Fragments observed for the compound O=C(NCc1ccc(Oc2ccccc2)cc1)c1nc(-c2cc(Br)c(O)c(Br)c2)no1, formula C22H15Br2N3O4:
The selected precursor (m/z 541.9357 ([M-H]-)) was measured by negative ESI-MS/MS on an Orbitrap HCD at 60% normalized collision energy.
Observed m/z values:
tall (above 30% of base peak) at m/z 78.919 [Br-],287.853.
medium (5-30%) at m/z 180.941,288.861 [C7H3Br2N2O-].
short (below 5%) at m/z 119.025,207.927 [C7HBrN2O-].
